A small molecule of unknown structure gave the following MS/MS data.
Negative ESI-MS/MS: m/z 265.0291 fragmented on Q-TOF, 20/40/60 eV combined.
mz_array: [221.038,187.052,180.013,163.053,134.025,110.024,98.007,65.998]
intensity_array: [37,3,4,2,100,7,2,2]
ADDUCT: [M-H]-
NEUTRAL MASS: 266.0361
FRAGMENTS: 221.038 C10H9N2O2S-, 110.024 C5H4NO2-
NEUTRAL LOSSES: CO2 (carbon dioxide) to 221.038
FORMULA: C11H10N2O4S
NAME: 2-{2-[(furan-2-yl)formamido]ethyl}-1,3-thiazole-4-carboxylic acid
SMILES: O=C(O)c1csc(CCNC(=O)c2ccco2)n1
